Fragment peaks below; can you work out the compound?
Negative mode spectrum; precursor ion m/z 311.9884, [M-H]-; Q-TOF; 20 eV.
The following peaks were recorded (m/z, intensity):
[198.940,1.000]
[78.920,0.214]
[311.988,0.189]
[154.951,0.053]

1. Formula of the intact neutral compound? C12H12BrNO4
2. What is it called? 4-(2-bromobenzoyl)morpholine-3-carboxylic acid
3. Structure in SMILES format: O=C(O)C1COCCN1C(=O)c1ccccc1Br
